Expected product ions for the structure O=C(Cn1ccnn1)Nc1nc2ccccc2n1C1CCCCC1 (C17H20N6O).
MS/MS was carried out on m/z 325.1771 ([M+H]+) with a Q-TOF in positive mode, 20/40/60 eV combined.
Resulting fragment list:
mz: 118.053, int: 15 <C7H6N2+>
mz: 119.061, int: 16 <C7H7N2+>
mz: 133.064, int: 15
mz: 134.072, int: 11 <C7H8N3+>
mz: 146.072, int: 100 <C8H8N3+>
mz: 158.072, int: 24 <C9H8N3+>
mz: 160.051, int: 30 <C8H6N3O+>
mz: 170.072, int: 9 <C10H8N3+>
mz: 187.098, int: 19
mz: 215.093, int: 16
mz: 228.150, int: 24 <C14H18N3+>
mz: 242.130, int: 9 <C14H16N3O+>
mz: 297.172, int: 15
mz: 325.178, int: 38 <C17H21N6O+>
Ion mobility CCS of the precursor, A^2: 175.4
